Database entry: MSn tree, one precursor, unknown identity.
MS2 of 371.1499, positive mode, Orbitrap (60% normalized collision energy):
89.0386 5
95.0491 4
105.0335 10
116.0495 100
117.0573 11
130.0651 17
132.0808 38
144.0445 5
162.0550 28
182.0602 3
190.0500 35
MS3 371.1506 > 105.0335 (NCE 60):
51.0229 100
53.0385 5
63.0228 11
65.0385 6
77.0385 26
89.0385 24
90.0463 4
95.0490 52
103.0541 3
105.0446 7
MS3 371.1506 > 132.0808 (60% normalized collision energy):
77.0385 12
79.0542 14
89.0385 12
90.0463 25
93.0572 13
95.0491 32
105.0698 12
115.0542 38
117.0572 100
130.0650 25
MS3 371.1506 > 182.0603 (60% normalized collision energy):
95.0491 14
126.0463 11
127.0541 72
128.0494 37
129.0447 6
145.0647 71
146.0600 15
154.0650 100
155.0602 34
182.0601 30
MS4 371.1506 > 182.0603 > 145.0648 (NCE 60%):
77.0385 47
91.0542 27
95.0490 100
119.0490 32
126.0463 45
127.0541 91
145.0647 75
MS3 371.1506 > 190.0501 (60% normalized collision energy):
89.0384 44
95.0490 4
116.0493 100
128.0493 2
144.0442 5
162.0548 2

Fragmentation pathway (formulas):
C22H19N4O2+ -(C13H9N3O2)-> C9H10N+
Adduct: [M+H]+
Formula: C22H18N4O2
Smiles: O=C(c1coc(-c2ccccc2)n1)N1CC(n2cccn2)Cc2ccccc21
